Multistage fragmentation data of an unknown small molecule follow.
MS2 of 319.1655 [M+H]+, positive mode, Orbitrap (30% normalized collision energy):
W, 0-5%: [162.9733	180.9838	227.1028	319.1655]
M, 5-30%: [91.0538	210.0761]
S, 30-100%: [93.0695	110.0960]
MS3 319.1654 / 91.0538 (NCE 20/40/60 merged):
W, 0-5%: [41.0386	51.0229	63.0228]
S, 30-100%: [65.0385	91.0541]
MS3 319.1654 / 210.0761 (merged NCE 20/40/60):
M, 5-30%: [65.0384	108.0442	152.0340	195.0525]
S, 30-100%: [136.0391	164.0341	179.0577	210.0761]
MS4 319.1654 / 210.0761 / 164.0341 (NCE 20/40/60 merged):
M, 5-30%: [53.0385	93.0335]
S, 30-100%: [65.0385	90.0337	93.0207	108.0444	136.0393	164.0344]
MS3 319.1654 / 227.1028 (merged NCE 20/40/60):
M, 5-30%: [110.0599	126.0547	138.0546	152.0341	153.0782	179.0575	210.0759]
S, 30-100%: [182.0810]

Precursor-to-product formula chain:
C17H23N2O4+, minus C10H16N2O4 gives C7H7+
C17H23N2O4+, minus C7H11N gives C10H12NO4+, minus C2H6O gives C8H6NO3+
C17H23N2O4+, minus C7H8 gives C10H15N2O4+
{"formula": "C17H22N2O4", "smiles": "COc1cc(NC(=O)N2C3C=CCC2CC3)cc(OC)c1OC"}
